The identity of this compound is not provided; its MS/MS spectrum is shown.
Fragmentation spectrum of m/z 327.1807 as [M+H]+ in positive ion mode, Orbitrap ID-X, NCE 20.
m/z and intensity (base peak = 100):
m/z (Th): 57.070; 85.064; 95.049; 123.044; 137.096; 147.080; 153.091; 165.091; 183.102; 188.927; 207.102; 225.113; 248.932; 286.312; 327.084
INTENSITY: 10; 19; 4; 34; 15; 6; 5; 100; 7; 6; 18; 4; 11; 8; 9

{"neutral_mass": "326.1729", "fragments": "207.102 C12H15O3+; 183.102 C10H15O3+; 165.091 C10H13O2+; 147.080 C10H11O+; 137.096 C9H13O+; 123.044 C7H7O2+; 85.064 C5H9O+; 57.070 C4H9+", "diagnostic_ions": "57.070 = butyl cation", "formula": "C17H26O6", "smiles": "CC(=O)OC1C=C(CO)C(=O)C(OC(=O)CC(C)C)C1C(C)C", "name": "[5-acetyloxy-3-(hydroxymethyl)-2-oxo-6-propan-2-ylcyclohex-3-en-1-yl] 3-methylbutanoate"}
